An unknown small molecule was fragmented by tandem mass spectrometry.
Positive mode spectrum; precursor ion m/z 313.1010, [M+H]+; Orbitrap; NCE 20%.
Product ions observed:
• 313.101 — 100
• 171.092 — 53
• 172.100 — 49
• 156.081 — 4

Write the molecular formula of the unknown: C17H16N2O2S. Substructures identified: aniline nitrogen; benzene ring; indole. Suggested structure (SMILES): c12cccc(N)c1c1c(n2S(=O)(=O)c2ccccc2)CCC1.
